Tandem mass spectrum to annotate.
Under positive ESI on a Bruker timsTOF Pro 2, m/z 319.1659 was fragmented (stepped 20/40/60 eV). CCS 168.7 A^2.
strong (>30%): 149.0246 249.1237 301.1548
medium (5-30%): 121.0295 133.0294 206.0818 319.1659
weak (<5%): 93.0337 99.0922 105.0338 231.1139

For [M+H]+ the neutral molecule weighs 319.1659 - 1.0073 = 318.1586.
Formula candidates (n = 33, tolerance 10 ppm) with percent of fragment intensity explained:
C10H22N8O2S -0.1 ppm, 100%
C8H24FN6O4P +1.7 ppm, 67%
C17H22N2O4 +2.1 ppm, 100%
C12H23ClN6O2 +4.8 ppm, 88%
C10H19FN8O3 +6.9 ppm, 72%
Tie-break: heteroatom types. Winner C17H22N2O4 (+2.1 ppm, RDBE 8); runner-up C10H22N8O2S needs more element kinds.
Fragment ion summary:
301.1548 C17H21N2O3+, loss of water (H2O)
249.1237 C13H17N2O3+, loss of C4H6O
206.0818 C11H12NO3+, loss of C6H11NO
149.0246 C8H5O3+, loss of C9H18N2O
133.0294 C8H5O2+, loss of C9H18N2O2
121.0295 C7H5O2+, loss of C10H18N2O2
Give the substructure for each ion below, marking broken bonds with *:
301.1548 *C(=O)c1cccc(C(=O)N2CCCN(C(=O)C(C)C)CC2)c1
249.1237 *N1CCCN(C(=O)c2cccc(C(=O)O)c2)CC1
149.0246 *C(=O)c1cccc(C(=O)O)c1
133.0294 *C(=O)c1cccc(C(*)=O)c1
The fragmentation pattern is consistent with CC(C)C(=O)N1CCCN(C(=O)c2cccc(C(=O)O)c2)CC1, formula C17H22N2O4.
